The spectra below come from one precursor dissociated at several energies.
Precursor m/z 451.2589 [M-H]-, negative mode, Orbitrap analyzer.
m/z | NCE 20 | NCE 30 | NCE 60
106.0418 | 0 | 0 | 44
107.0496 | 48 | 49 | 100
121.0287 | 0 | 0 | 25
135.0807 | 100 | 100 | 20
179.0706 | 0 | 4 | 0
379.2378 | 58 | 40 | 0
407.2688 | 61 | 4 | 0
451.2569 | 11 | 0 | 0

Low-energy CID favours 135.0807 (C9H11O-), whereas high-energy CID favours 107.0496 (C7H7O-).
Question: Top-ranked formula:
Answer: C27H36N2O4
Question: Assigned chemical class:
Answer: Piperidines / Phenylpiperidines
Question: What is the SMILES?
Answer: CCOc1cc(CC(=O)NC(CC(C)C)c2ccccc2N2CCCCC2)ccc1C(=O)O
Question: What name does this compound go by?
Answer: Repaglinide
Question: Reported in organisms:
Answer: Salvia regla
